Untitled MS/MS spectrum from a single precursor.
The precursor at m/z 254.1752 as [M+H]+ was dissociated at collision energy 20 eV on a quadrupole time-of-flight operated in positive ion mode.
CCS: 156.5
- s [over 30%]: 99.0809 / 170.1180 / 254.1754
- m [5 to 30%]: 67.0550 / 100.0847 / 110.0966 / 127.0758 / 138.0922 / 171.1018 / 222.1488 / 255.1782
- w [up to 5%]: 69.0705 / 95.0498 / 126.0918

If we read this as [M+H]+, the neutral should be 254.1752 - 1.0073 = 253.1679 Da.
Candidate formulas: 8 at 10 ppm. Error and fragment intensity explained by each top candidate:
C14H23NO3 +0.5 ppm, 94%
C7H23N7OS -2.2 ppm, 73%
C7H20FN7O2 +6.6 ppm, 47%
The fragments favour C14H23NO3 (+0.5 ppm; RDBE 4).
So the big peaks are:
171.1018 C9H15O3+, loss of C5H9N
170.1180 C9H16NO2+, loss of C5H8O
138.0922 C8H12NO+, loss of C6H12O2
127.0758 C7H11O2+, loss of C7H13NO
110.0966 C7H12N+, loss of C7H12O3
99.0809 C6H11O+, loss of C8H13NO2
67.0550 C5H7+, loss of C9H17NO3
The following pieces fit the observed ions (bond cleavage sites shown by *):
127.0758 *C(=O)C1(COC)CCC1
99.0809 *C1(COC)CCC1
Formula C14H23NO3 - structure COCC1(C(=O)N2CCOCC3(CC3)C2)CCC1.
